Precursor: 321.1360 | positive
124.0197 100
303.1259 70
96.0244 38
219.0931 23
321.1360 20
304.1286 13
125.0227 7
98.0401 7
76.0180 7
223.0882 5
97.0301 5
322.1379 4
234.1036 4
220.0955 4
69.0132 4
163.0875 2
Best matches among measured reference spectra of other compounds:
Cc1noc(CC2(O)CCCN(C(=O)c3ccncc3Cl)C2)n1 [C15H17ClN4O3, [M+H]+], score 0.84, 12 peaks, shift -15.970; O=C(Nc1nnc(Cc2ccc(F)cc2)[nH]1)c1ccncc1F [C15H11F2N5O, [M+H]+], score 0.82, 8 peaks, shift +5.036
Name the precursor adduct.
[M+H]+
Formulas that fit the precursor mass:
C15H17FN4O3 (+0.8 ppm), C9H23Cl2FN6O (-2.2 ppm), C10H18ClFN8O (+3.5 ppm), C7H22ClFN8OS (-7.1 ppm); 51 CHNOPSFCl formulas within 10 ppm
Write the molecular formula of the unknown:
C15H17FN4O3
Main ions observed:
303.1259 C15H16FN4O2+; 124.0197 C6H3FNO+; 96.0244 C5H3FN+
Tentative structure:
Cc1noc(CC2(O)CCCN(C(=O)c3ccncc3F)C2)n1
MS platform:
Bruker timsTOF Pro 2
Energy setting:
stepped 20/40/60 eV
CCS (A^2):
169.5
